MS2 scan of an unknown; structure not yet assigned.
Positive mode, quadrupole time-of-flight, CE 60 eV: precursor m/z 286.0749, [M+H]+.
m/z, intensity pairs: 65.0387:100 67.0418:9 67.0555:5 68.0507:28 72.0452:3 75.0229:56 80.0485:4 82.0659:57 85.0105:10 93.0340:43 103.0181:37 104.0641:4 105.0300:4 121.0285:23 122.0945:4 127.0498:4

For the [M+H]+ case the neutral comes to 286.0749 - 1.0073 = 285.0676 Da.
Accurate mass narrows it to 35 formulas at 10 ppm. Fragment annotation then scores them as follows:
C10H9F2N5O3 +1.0 ppm, 86%
C12H15NO5S +1.9 ppm, 86%
C10H12FN5O2S -6.8 ppm, 87%
C11H16N3O2PS -8.6 ppm, 87%
Fragment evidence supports C12H15NO5S and C10H12FN5O2S equally; accepted formula C12H15NO5S at +1.9 ppm with RDBE 6.
So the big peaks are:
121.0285 C7H5O2+, loss of C5H11NO3S
103.0181 C7H3O+, loss of C5H13NO4S
93.0340 C6H5O+, loss of C6H11NO4S
82.0659 C5H8N+, loss of C7H8O5S
75.0229 C6H3+, loss of C6H13NO5S
68.0507 C4H6N+, loss of C8H10O5S
67.0555 C5H7+, loss of C7H9NO5S
67.0418 C4H5N+, loss of C8H11O5S
65.0387 C5H5+, loss of C7H11NO5S
Record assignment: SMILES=CCC1(O)CN(S(=O)(=O)c2ccc(C(=O)O)cc2)C1; formula=C12H15NO5S
